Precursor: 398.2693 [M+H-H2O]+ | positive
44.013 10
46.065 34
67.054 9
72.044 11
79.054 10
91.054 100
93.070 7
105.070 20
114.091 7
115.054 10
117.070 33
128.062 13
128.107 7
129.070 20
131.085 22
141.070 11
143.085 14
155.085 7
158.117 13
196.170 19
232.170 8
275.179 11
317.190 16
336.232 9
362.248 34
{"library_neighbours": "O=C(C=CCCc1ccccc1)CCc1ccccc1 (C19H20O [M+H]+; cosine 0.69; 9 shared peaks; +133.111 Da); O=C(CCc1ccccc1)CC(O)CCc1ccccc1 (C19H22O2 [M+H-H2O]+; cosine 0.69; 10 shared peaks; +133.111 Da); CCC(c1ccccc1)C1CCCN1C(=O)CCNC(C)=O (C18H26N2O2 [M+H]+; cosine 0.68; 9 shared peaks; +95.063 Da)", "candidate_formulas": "C25H37NO4 (+0.8 ppm), C20H38ClN5O2 (+2.9 ppm), C19H38N5O3P (+3.3 ppm); 19 CHNOPSFCl formulas within 5 ppm", "formula": "C25H37NO4", "diagnostic_ions": "91.054 = benzyl/tropylium", "class": "Fatty Acyls / Eicosanoids", "smiles": "CCNC(=O)CCCC=CCC1C(O)CC(O)C1C=CC(O)CCc1ccccc1", "name": "Bimatoprost", "instrument": "Orbitrap ID-X, MSn scans merged into one pseudo-MS2", "collision_energy": "merged NCE 15/20/40/60"}
